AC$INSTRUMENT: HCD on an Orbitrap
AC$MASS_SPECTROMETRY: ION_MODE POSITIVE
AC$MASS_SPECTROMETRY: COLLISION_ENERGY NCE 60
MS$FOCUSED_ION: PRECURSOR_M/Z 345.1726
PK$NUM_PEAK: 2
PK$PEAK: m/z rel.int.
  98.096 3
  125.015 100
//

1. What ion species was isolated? [M+H]+
2. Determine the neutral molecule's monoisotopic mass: 344.1655
3. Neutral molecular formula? C20H25ClN2O
4. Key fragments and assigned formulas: 125.015 C7H6Cl+; 98.096 C6H12N+
5. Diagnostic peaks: 125.015 = chlorobenzyl
6. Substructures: secondary amine, benzene ring, piperidine, aryl chloride
7. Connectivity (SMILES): Clc1ccccc1COc1ccc(CNCC2CCNCC2)cc1
